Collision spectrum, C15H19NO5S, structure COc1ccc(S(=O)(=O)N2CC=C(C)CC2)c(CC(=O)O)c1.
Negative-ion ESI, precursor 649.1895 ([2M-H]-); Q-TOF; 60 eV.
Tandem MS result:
121.066	131	C8H9O-
122.037	40	C7H6O2-
170.004	93	C7H6O3S-
174.105	101
185.028	844	C8H9O3S-
280.102	999	C14H18NO3S-
CCS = 237.9
